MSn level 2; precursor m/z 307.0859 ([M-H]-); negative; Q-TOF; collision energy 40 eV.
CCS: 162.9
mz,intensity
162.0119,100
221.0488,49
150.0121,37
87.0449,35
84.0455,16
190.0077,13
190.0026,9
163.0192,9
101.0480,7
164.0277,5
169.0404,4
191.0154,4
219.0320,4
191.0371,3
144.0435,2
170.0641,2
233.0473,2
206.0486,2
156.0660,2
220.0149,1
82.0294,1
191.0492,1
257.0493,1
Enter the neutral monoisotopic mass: 308.0928
Which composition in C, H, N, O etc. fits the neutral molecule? C15H17ClN2O3
Functional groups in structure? amide; alcohol; methoxy; benzene ring; indole; aryl chloride
SMILES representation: COCC1(O)CN(C(=O)Cc2c[nH]c3cccc(Cl)c23)C1
